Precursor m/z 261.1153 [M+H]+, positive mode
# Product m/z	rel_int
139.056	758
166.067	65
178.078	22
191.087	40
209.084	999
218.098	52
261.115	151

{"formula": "C13H13FN4O", "smiles": "CC#CCn1nnnc1Cc1ccc(OC)c(F)c1", "instrument": "Bruker timsTOF Pro 2", "collision_energy": "20 eV"}
